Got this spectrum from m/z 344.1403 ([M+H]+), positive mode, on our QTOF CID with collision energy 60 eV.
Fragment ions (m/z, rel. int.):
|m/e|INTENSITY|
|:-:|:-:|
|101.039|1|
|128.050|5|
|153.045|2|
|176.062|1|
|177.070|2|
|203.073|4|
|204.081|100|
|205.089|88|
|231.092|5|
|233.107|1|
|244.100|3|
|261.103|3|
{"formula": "C21H17N3O2", "smiles": "Cc1cc(CNC(=O)c2cc(-c3ccccc3)nc3ccccc23)no1", "name": "N-[(5-methyl-1,2-oxazol-3-yl)methyl]-2-phenylquinoline-4-carboxamide"}
